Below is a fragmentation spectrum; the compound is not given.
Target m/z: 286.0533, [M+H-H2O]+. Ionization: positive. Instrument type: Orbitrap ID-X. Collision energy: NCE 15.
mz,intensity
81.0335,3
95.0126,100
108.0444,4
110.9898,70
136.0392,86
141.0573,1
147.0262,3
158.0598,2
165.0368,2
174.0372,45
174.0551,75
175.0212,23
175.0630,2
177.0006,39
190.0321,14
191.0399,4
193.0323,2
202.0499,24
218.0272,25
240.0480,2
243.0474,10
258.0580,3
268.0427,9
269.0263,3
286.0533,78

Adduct [M+H-H2O]+ -> M = 286.0533 + 17.0033 = 303.0566 Da
Candidates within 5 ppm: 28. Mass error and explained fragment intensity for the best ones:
C15H13NO4S +0.2 ppm, 100%
C7H15ClFN5O3S -0.8 ppm, 84%
C12H14FNO5S -3.6 ppm, 95%
C9H14N5O3PS +3.6 ppm, 91%
C15H13NO4S explains the most fragment signal, so it is taken as the formula (+0.2 ppm, 10 rings plus double bonds).
Explaining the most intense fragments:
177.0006 C9H5O2S+, loss of C6H7NO
174.0551 C10H8NO2+, loss of C5H4OS
174.0372 C10H8NS+, loss of C5H4O3
136.0392 C7H6NO2+, loss of C8H6OS
95.0126 C5H3O2+, loss of C10H9NOS
Which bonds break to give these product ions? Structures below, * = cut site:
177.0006 *C(O)c1ccc(-c2cccs2)o1
136.0392 *C(*)CNC(=O)c1ccco1
95.0126 *C(=O)c1ccco1
Pretty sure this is O=C(NCC(O)c1ccc(-c2cccs2)o1)c1ccco1 - formula checks out as C15H13NO4S.
